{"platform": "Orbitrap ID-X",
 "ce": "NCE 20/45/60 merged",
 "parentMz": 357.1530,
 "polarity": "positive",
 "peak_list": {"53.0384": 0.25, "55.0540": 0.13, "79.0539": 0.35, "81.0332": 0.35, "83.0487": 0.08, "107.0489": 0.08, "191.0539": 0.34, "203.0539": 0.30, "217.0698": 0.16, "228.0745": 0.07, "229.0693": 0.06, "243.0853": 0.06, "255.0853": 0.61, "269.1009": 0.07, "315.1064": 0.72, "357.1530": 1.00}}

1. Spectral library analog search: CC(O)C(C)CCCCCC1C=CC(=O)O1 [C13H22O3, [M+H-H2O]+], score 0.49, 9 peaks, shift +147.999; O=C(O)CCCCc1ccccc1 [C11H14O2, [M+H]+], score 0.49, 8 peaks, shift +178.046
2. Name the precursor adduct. [M+H]+
3. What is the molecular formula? C16H19F3N4O2
4. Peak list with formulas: 315.1064 C13H14F3N4O2+, 255.0853 C11H10F3N4+, 79.0539 C6H7+
5. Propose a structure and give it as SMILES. CC1CCN1c1nc(N2CC3C(CC(=O)O)C3C2)cc(C(F)(F)F)n1
6. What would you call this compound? Ketohexokinase inhibitor 1
